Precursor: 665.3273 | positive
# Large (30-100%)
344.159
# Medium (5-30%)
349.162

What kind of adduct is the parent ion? [2M+Na]+. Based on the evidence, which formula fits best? C16H23N3O4. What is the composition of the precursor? C32H46N6NaO8+. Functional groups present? carboxylic acid, amide, pyrrolidine. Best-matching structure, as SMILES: CC1(C(=O)O)CCN(C(=O)CCc2nc(C3CCCC3)no2)C1. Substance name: 1-[3-(3-cyclopentyl-1,2,4-oxadiazol-5-yl)propanoyl]-3-methylpyrrolidine-3-carboxylic acid. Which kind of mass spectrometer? Bruker timsTOF Pro 2. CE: 40 eV. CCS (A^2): 243.0.
